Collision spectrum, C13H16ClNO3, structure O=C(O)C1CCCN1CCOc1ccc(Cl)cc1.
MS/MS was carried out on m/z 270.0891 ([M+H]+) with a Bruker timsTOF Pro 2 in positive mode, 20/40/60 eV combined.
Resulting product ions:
- Big peaks: 224.0842 [C12H15ClNO+]; 270.0897 [C13H17ClNO3+]
- Mid-size peaks: 70.0658 [C4H8N+]; 82.0657 [C5H8N+]; 91.0547 [C7H7+]; 96.0813 [C6H10N+]; 97.0890 [C6H11N+]; 142.0867 [C7H12NO2+]
- Small peaks: 68.0501 [C4H6N+]; 69.0579 [C4H7N+]; 111.0001 [C6H4Cl+]; 127.0317 [C7H8Cl+]; 155.0263 [C8H8ClO+]
